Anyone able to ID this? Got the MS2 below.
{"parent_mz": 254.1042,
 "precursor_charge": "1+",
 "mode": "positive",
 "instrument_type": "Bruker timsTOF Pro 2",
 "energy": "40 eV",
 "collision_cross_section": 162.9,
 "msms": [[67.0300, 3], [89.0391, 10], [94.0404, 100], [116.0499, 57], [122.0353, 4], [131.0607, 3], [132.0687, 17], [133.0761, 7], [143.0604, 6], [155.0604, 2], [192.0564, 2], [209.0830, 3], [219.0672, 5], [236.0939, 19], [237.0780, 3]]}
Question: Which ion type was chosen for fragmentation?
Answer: [M+H]+
Question: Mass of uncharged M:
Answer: 253.0964
Question: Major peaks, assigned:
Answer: 236.0939 C13H10N5+, 219.0672 C13H7N4+, 143.0604 C9H7N2+, 133.0761 C8H9N2+, 132.0687 C8H8N2+, 122.0353 C5H4N3O+, 116.0499 C8H6N+, 94.0404 C4H4N3+
Question: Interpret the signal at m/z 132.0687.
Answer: C8H8N2+
Question: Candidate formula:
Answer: C13H11N5O
Question: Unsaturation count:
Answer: 11
Question: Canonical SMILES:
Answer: Nc1nccnc1C(=O)Nc1ccc2[nH]ccc2c1
